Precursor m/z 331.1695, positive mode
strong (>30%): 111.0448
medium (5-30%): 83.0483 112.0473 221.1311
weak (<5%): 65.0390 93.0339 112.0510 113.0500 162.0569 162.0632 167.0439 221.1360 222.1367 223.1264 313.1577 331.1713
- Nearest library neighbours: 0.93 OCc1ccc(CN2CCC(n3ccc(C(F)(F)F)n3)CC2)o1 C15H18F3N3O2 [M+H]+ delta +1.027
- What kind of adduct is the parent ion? [M+H]+
- Formulas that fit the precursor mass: C15H26N2O4S (+2.7 ppm), C13H23FN6OS (-4.8 ppm), C10H24F2N6O2S (-8.3 ppm); 47 CHNOPSFCl formulas within 10 ppm
- Formula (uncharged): C15H26N2O4S
- Assign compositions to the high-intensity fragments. 221.1311 C9H21N2O2S+; 111.0448 C6H7O2+; 83.0483 C5H7O+
- Hydrogen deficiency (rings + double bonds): 4
- Can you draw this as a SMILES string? CC1CN(S(=O)(=O)C(C)C)CCC1NCc1ccc(CO)o1
- Known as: [5-({[3-methyl-1-(propane-2-sulfonyl)piperidin-4-yl]amino}methyl)furan-2-yl]methanol
- Which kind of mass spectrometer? Bruker timsTOF Pro 2
- Collision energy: 20 eV
- Collision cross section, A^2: 174.1
